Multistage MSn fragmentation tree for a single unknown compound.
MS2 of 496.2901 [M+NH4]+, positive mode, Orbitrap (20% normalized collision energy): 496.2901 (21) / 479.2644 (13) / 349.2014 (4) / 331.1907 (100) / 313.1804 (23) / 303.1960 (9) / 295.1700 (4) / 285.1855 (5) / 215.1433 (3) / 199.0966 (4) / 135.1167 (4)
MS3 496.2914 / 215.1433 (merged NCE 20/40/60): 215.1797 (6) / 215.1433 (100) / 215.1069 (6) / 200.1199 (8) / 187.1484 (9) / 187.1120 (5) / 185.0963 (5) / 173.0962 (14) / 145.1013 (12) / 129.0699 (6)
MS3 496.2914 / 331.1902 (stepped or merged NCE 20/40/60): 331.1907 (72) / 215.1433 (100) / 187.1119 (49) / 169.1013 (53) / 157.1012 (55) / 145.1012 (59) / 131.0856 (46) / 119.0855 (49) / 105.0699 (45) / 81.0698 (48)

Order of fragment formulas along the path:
C26H42NO8+, minus C11H23NO7 gives C15H19O+
C26H42NO8+, minus C6H15NO4 gives C20H27O4+
FORMULA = C26H38O8
SMILES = CC(=O)OC1C(OC(=O)C(C)C)C2(C)OC3(CCC2(C)C2CCCC4(CO4)C12C)COC(=O)C3
